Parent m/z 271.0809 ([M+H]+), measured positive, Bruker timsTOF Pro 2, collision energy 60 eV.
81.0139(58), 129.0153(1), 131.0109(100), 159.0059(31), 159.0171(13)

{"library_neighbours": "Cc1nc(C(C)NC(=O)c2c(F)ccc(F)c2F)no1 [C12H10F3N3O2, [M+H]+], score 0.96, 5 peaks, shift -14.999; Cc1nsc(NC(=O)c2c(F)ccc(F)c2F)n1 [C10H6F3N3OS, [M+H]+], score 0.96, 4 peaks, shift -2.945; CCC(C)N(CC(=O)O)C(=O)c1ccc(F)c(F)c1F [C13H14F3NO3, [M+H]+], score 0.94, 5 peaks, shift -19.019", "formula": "C11H9F3N4O", "fragments": "159.0059 C7H2F3O+, 131.0109 C6H2F3+", "rdbe": "8", "groups": "amide, benzene ring, aryl fluoride", "smiles": "Cc1nnc(NC(=O)c2c(F)ccc(F)c2F)n1C"}
